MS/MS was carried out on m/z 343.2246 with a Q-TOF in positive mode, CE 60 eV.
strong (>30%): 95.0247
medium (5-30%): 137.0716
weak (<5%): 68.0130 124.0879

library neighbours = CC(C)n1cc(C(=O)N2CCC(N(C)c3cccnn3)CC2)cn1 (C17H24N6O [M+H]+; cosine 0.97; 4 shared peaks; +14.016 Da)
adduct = [M+H]+
candidate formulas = C18H26N6O (+1.5 ppm), C15H27FN6O2 (-1.8 ppm), C22H30O3 (-6.3 ppm), C18H31FN2OS (+9.4 ppm); 27 CHNOPSFCl formulas within 10 ppm
formula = C18H26N6O
fragments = 137.0716 C7H9N2O+; 95.0247 C4H3N2O+
groups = amide, piperidine, pyrazole
name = N,6-dimethyl-N-{1-[1-(propan-2-yl)-1H-pyrazole-4-carbonyl]piperidin-4-yl}pyridazin-3-amine
smiles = Cc1ccc(N(C)C2CCN(C(=O)c3cnn(C(C)C)c3)CC2)nn1
